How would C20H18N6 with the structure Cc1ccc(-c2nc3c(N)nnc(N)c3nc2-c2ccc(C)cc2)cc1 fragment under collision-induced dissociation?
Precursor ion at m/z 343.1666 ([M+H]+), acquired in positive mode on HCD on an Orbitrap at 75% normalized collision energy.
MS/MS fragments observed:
54.034	27
79.029	19
91.054	36
118.065	32
140.049	53
154.065	25
167.060	70
205.101	24
216.080	25
217.088	100
295.097	20
343.165	46
